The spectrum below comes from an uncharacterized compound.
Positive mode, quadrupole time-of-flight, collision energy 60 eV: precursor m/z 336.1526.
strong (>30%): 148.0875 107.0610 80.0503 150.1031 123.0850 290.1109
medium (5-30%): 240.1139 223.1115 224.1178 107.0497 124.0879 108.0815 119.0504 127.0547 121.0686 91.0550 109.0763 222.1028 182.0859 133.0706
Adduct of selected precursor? [M+H]+. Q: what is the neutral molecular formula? C17H19F2N3O2. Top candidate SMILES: Cc1cnc(N2CCOC(c3ccc(OC(F)F)cc3)C2)nc1C.
